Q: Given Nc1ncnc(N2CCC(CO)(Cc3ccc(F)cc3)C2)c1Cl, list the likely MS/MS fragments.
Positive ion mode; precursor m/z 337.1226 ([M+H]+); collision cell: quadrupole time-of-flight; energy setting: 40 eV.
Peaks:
- >30%: 157.0277 [C5H6ClN4+] 211.0747 [C9H12ClN4+] 337.1227 [C16H19ClFN4O+]
- 5-30%: 109.0451 [C7H6F+] 145.0278 [C4H6ClN4+] 227.0697 [C9H12ClN4O+]
CCS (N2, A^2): 172.7
